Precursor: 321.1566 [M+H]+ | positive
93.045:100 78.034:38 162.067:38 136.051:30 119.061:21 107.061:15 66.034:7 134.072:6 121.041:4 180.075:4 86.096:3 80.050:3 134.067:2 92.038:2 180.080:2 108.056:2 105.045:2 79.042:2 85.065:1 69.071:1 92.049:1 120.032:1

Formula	C15H20N4O4
Fragments	162.067 C8H8N3O+; 136.051 C6H6N3O+; 134.072 C7H8N3+; 78.034 C5H4N+; 66.034 C4H4N+
Rdbe	8
Groups	ester, amide, pyridine
Smiles	c1ccc2nn(CCOC(=O)CNC(=O)C(C)CC)c(=O)n2c1
Instrument	Bruker timsTOF Pro 2
Collision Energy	60 eV
Ccs	168.8
